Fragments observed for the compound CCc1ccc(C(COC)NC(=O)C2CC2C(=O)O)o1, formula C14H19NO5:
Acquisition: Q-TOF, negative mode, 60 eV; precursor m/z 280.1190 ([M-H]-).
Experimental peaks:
{"mz": 77.0398, "int": 37} [C6H5-]
{"mz": 80.0502, "int": 58} [C5H6N-]
{"mz": 81.0362, "int": 78} [C5H5O-]
{"mz": 83.0506, "int": 164} [C5H7O-]
{"mz": 84.0471, "int": 236} [C4H6NO-]
{"mz": 93.0376, "int": 38}
{"mz": 94.0291, "int": 82} [C5H4NO-]
{"mz": 95.0508, "int": 999} [C6H7O-]
{"mz": 104.0270, "int": 93} [C7H4O-]
{"mz": 107.0373, "int": 74} [C6H5NO-]
{"mz": 107.0510, "int": 250} [C7H7O-]
{"mz": 108.0464, "int": 236} [C6H6NO-]
{"mz": 119.0497, "int": 237} [C8H7O-]
{"mz": 119.0569, "int": 38}
{"mz": 120.0453, "int": 176} [C7H6NO-]
{"mz": 131.0116, "int": 36}
{"mz": 134.0609, "int": 143} [C8H8NO-]
{"mz": 135.0686, "int": 36} [C8H9NO-]
{"mz": 136.0764, "int": 59} [C8H10NO-]
{"mz": 163.0759, "int": 64} [C10H11O2-]
